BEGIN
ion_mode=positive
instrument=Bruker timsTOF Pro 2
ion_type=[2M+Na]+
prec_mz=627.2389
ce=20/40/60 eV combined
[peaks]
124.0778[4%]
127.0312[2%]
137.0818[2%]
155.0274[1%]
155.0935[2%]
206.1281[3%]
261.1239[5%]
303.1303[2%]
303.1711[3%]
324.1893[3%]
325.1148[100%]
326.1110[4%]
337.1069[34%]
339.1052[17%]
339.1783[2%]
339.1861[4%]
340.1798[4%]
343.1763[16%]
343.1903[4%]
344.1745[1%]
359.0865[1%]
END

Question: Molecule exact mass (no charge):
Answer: 302.1242
Question: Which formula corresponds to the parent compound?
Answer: C14H17F3N2O2
Question: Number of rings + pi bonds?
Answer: 6
Question: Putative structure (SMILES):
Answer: c1c(C(C)NC(=O)C2CC(O)CN2)cccc1C(F)(F)F
Question: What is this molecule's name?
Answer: 4-hydroxy-N-{1-[3-(trifluoromethyl)phenyl]ethyl}pyrrolidine-2-carboxamide
